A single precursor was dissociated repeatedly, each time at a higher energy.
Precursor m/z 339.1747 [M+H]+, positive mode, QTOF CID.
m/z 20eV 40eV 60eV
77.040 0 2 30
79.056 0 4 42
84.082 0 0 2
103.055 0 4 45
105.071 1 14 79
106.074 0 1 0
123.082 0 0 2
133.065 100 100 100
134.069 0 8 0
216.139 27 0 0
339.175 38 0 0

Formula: C17H26N2O3S
Smiles: c1cc(CC)ccc1C(=O)N1CCC(N(CC)S(C)(=O)=O)CC1
Name: N-ethyl-N-[1-(4-ethylbenzoyl)piperidin-4-yl]methanesulfonamide
